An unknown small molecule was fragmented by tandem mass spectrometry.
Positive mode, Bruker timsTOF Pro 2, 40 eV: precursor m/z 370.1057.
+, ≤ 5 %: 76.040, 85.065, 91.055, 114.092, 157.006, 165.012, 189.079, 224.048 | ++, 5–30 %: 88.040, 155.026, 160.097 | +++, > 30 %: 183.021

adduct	[M+H]+
formula	C17H20ClNO6
smiles	c1(CC(=O)N(CC(=O)O)C2CCOCC2)cc(Cl)c2c(c1)OCCO2
name	2-[2-(8-chloro-2,3-dihydro-1,4-benzodioxin-6-yl)-N-(oxan-4-yl)acetamido]acetic acid
